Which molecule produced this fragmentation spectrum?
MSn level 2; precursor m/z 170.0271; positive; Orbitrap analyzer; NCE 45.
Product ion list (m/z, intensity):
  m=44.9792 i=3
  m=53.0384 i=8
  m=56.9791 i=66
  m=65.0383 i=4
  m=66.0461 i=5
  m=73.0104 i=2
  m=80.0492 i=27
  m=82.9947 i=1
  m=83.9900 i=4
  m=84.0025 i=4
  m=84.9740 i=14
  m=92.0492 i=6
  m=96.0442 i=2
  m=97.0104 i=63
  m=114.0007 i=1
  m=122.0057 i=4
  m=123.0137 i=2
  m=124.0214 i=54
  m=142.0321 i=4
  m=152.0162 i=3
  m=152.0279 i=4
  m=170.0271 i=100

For [M+H]+ the neutral molecule weighs 170.0271 - 1.0073 = 169.0198.
Candidates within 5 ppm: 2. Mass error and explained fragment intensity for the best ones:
C7H7NO2S +0.4 ppm, 99%
C5HF2N5 -1.1 ppm, 0%
Annotation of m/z 124.0214 as C6H6NS+ requires C7H7NO2S; C5HF2N5 cannot supply it.
Top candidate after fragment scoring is C7H7NO2S at +0.4 ppm with RDBE 5.
Proposed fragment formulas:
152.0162 C7H6NOS+, loss of water (H2O)
142.0321 C6H8NOS+, loss of carbon monoxide (CO)
124.0214 C6H6NS+, loss of formic acid (or H2O + CO) (CH2O2)
122.0057 C6H4NS+, loss of CH4O2
83.9900 C3H2NS+, loss of C4H6O2
The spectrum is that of 2-Cyclopropylthiazole-4-carboxylic acid, C7H7NO2S, SMILES O=C(O)c1csc(C2CC2)n1.
